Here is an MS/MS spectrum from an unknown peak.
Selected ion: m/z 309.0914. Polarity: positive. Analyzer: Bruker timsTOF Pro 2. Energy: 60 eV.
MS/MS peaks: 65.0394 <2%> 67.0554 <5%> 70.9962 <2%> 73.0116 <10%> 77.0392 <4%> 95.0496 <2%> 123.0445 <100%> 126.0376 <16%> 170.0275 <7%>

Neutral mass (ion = [M+H]+): 309.0914 - 1.0073 = 308.0841 Da.
Accurate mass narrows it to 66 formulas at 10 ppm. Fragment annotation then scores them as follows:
C11H17FN2O5S -0.3 ppm, 100%
C15H12N6S -0.9 ppm, 95%
C9H11F3N6O3 -1.1 ppm, 93%
C14H16N2O4S +3.4 ppm, 100%
C12H13FN6OS -4.7 ppm, 100%
Tied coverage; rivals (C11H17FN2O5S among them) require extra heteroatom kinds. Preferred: C14H16N2O4S, +3.4 ppm, RDBE 8.
Assign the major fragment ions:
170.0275 C7H8NO2S+, loss of C7H9NO2
126.0376 C6H8NS+, loss of C8H9NO4
123.0445 C7H7O2+, loss of C7H10N2O2S
77.0392 C6H5+, loss of C8H12N2O4S
67.0554 C5H7+, loss of C9H10N2O4S
Explained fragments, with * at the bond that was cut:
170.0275 *C(C)c1nc(C)c(C(=O)O)s1
126.0376 *c1sc(C(*)C)nc1C
123.0445 *C(=O)c1oc(C)cc1C
Solution: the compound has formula C14H16N2O4S and SMILES Cc1cc(C)c(C(=O)NC(C)c2nc(C)c(C(=O)O)s2)o1.
